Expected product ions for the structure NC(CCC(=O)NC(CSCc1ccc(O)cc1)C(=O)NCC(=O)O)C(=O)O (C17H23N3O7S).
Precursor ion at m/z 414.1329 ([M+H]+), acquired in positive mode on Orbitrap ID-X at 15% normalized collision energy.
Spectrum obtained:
- 76.0216 | 2
- 107.0490 | 15
- 162.0217 | 5
- 179.0484 | 100
- 182.0634 | 8
- 233.0591 | 9
- 268.0643 | 2
- 285.0906 | 28
- 308.0912 | 51
- 339.1009 | 5
- 414.1326 | 21
